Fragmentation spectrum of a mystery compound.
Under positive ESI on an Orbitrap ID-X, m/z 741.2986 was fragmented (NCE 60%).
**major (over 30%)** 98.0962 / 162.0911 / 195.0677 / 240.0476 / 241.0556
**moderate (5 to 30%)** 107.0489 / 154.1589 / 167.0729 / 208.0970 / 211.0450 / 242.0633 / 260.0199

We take [M+H]+, so the intact neutral weighs 741.2986 - 1.0073 = 740.2913 Da.
At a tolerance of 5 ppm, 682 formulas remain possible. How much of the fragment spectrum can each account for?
C37H48N4O8S2 0.0 ppm, 100%
C29H50ClN6O12P +0.1 ppm, 100%
C33H44F4N8O3S2 -0.1 ppm, 100%
C30H50Cl2N6O11 -0.2 ppm, 100%
C29H44N10O11S +0.2 ppm, 100%
Fragment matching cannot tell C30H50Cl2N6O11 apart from C37H48N4O8S2; the correct formula is C37H48N4O8S2 (0.0 ppm, RDBE 16).
Taking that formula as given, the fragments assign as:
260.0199 C13H10NOS2+, loss of C24H39N3O7
240.0476 C14H10NOS+, loss of C23H39N3O7S
162.0911 C10H12NO+, loss of C27H37N3O7S2
107.0489 C7H7O+, loss of C30H42N4O7S2
98.0962 C6H12N+, loss of C31H37N3O8S2
Cleavage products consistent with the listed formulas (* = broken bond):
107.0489 *C(*)c1ccc(O)cc1
Compound: Odevixibat. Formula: C37H48N4O8S2. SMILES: CCCCC1(CCCC)CN(c2ccccc2)c2cc(SC)c(OCC(=O)NC(C(=O)NC(CC)C(=O)O)c3ccc(O)cc3)cc2S(=O)(=O)N1.
What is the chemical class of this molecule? Amino acids, peptides, and analogues
